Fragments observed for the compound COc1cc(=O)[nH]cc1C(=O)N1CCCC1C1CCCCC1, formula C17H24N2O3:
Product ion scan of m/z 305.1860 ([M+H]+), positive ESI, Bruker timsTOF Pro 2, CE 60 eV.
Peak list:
mz <- c(79.0549, 81.0708, 92.9978, 94.0291, 95.0862, 96.0446, 108.0453, 124.0403, 125.0246, 136.0398, 152.0353, 154.0510)
intensity <- c(18, 24, 35, 13, 19, 15, 34, 49, 25, 24, 100, 19)
CCS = 178.6
